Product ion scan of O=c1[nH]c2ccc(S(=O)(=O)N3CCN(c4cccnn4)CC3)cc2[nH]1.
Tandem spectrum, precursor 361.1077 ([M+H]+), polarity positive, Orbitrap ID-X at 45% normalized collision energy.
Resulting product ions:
Peak m/z   rel. int.  label
68.049     5          C4H6N+
81.045     2          C4H5N2+
83.060     2          C4H7N2+
96.055     100        C4H6N3+
108.056    6          C5H6N3+
109.063    7          C5H7N3+
120.056    4          C6H6N3+
122.071    17         C6H8N3+
133.040    4          C7H5N2O+
134.071    6          C7H8N3+
136.087    4          C7H10N3+
148.087    3          C8H10N3+
149.035    8
151.050    17
161.046    4
163.098    7          C8H11N4+
165.113    57         C8H13N4+
197.001    4          C7H5N2O3S+
